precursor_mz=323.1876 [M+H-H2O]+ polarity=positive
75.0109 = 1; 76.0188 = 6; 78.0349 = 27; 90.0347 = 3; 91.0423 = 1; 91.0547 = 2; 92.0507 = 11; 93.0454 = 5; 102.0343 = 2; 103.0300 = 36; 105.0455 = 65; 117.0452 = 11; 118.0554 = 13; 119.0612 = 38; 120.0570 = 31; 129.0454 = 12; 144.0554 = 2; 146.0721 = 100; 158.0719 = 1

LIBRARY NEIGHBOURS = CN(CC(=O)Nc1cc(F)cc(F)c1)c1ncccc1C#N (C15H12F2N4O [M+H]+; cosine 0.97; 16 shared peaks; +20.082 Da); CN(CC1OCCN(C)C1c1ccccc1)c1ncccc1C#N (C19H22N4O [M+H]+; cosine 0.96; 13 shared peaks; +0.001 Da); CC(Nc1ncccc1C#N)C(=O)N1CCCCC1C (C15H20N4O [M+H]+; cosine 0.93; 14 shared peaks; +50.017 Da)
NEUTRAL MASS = 340.1899
CANDIDATE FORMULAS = C16H25FN4O3 (-0.5 ppm), C19H24N4O2 (+2.8 ppm), C15H32O6S (-3.1 ppm), C17H34Cl2O2 (-7.9 ppm); 36 CHNOPSFCl formulas within 10 ppm
FORMULA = C19H24N4O2
FRAGMENTS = 146.0721 C8H8N3+, 120.0570 C6H6N3+, 119.0612 C7H7N2+, 105.0455 C6H5N2+, 103.0300 C6H3N2+
SMILES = COc1ccccc1CCC(=O)N1CCN(c2ccnc(C)n2)CC1
INSTRUMENT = Bruker timsTOF Pro 2
COLLISION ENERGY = 60 eV
CCS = 172.8
